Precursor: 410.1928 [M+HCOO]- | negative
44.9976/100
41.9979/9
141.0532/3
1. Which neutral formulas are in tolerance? C18H27N3O5 (-1.3 ppm), C24H25F2N (-2.5 ppm), C18H33ClFNOS (-2.6 ppm), C11H27N9O3S (-3.2 ppm), C19H23N7O (-5.0 ppm); 20 CHNOPSFCl formulas within 5 ppm
2. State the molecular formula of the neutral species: C18H27N3O5
3. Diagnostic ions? 41.9979 = cyanate
4. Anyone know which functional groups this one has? ester, methoxy, urea, carbamate, benzene ring
5. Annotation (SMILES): C(=O)(NCCNC(=O)OC(C)(C)C)NC(Cc1ccccc1)C(=O)OC
6. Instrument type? Orbitrap ID-X
7. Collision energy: 60% (normalized)
